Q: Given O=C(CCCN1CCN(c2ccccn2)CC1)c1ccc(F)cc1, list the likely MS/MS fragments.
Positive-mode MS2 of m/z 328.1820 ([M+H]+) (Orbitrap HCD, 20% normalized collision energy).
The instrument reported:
328.1812 100 C19H23FN3O+
165.0708 85 C10H10FO+
164.1180 2 C9H14N3+
147.0915 14 C9H11N2+
123.0243 2 C7H4FO+
121.0758 54 C7H9N2+
